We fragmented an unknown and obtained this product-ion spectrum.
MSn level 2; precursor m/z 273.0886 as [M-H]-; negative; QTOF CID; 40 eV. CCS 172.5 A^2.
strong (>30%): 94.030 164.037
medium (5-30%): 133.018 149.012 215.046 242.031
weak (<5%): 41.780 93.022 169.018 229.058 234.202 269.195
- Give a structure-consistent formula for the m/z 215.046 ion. C11H7N2O3-
- What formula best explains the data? C14H14N2O4
- SMILES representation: COc1cc(NC(=O)c2cc[nH]c(=O)c2)cc(OC)c1
- Name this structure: N-(3,5-dimethoxyphenyl)-2-oxo-1,2-dihydropyridine-4-carboxamide
